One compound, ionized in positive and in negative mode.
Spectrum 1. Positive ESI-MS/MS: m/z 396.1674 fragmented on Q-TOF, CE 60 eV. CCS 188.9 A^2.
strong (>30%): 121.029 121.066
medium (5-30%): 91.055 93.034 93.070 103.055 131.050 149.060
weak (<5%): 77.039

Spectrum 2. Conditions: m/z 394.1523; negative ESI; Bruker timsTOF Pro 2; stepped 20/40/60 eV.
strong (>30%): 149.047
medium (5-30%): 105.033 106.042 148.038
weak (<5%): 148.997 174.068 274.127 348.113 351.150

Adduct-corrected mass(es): 395.1601 from 396.1674 as [M+H]+; 395.1596 from 394.1523 as [M-H]-.
Predicted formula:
C20H21N5O4
Assign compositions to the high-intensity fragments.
from the [M-H]- precursor, 174.068 C9H8N3O-, 149.047 C6H5N4O-, 148.038 C8H6NO2-, 106.042 C5H4N3-, 105.033 C7H5O-
Propose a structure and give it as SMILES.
CCOc1ccccc1C(=O)N1CCCC1c1nc(-c2cc(C(N)=O)c[nH]2)no1
